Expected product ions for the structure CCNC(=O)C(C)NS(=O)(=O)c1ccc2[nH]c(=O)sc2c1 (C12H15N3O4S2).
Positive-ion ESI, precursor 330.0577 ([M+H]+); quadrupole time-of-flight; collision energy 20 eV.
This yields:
| m/z | rel. int. | ion |
|---|---|---|
| 213.9632 | 100 | C7H4NO3S2+ |
| 257.0054 | 95 | C9H9N2O3S2+ |
| 197.9683 | 30 | C7H4NO2S2+ |
| 284.0529 | 25 | C11H14N3O2S2+ |
| 179.0492 | 23 | C5H11N2O3S+ |
| 330.0593 | 20 | C12H16N3O4S2+ |
| 150.0006 | 14 | C7H4NOS+ |
| 117.1026 | 11 | C5H13N2O+ |
| 312.0477 | 10 | C12H14N3O3S2+ |
| 241.0100 | 8 | C9H9N2O2S2+ |
| 165.9989 | 3 |  |
| 178.0060 | 2 |  |
| 151.0562 | 2 |  |
